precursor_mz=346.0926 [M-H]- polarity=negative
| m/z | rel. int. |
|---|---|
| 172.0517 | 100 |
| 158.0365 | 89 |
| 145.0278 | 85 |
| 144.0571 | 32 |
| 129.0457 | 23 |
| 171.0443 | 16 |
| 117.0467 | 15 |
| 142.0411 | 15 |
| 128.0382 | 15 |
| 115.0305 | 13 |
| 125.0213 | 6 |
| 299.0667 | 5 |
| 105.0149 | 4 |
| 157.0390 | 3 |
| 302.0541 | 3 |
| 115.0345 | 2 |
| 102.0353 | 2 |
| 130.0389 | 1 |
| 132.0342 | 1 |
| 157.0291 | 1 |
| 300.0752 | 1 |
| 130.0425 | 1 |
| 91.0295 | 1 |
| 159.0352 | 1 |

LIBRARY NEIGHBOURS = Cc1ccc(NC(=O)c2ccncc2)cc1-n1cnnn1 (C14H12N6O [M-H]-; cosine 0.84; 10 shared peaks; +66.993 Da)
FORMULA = C16H12F3N5O
PRECURSOR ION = C16H11F3N5O-
FRAGMENTS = 145.0278 C7H4F3-, 144.0571 C8H6N3-, 142.0411 C8H4N3-, 125.0213 C7H3F2-, 105.0149 C7H2F-
SMILES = FC(F)(F)c1ccc(C(=O)Nc2cc(-n3cnnn3)ccc2C)cc1
INSTRUMENT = Bruker timsTOF Pro 2
COLLISION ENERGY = 60 eV
CCS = 177.0
